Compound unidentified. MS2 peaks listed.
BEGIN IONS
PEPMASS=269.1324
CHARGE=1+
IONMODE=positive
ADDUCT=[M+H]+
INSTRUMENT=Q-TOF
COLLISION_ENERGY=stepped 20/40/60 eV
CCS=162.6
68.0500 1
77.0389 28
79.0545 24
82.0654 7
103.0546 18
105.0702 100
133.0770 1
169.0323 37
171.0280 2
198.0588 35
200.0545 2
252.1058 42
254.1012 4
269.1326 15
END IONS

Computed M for [M+H]+: 269.1324 - 1.0073 = 268.1251
Against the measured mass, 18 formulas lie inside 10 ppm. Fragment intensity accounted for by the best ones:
C21H16 -0.3 ppm, 57%
C11H14F2N6 +1.2 ppm, 97%
C13H20N2O2S +2.1 ppm, 97%
C18H17FO -4.5 ppm, 57%
C15H21ClO2 +7.9 ppm, 57%
Both C13H20N2O2S and C11H14F2N6 account for the product ions equally. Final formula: C13H20N2O2S (+2.1 ppm, RDBE 5).
Going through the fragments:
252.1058 C13H18NO2S+, loss of ammonia (H3N)
198.0588 C9H12NO2S+, loss of C4H9N
169.0323 C8H9O2S+, loss of C5H12N2
105.0702 C8H9+, loss of C5H12N2O2S
77.0389 C6H5+, loss of C7H16N2O2S; phenyl
Pretty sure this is Cc1ccc(S(=O)(=O)N2CCC(N)CC2)c(C)c1 - formula checks out as C13H20N2O2S.
